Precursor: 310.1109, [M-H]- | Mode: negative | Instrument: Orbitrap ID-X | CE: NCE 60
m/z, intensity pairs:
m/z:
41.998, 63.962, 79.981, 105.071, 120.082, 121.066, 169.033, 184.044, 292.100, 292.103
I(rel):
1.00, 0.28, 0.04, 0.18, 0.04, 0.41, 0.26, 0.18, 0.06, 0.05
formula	C15H21NO4S
smiles	Cc1ccc(S(=O)(=O)NC(=O)C2CCOC(C)C2)c(C)c1
